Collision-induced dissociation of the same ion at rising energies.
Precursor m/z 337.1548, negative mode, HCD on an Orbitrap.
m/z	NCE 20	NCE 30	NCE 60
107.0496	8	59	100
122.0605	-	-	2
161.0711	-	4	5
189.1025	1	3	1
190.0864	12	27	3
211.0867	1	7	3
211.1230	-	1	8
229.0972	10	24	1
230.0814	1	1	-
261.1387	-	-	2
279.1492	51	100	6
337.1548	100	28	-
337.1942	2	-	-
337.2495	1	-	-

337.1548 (C20H21N2O3-) is most intense at low collision energy but is overtaken by 107.0496 (C7H7O-) at high collision energy.
1. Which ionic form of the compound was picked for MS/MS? [M-H]-
2. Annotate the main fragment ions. 279.1492 C18H19N2O-, 229.0972 C13H13N2O2-, 107.0496 C7H7O-
3. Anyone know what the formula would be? C20H22N2O3
4. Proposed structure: Cc1ccc(NC(=O)COc2ccccc2C)cc1NC(=O)C1CC1
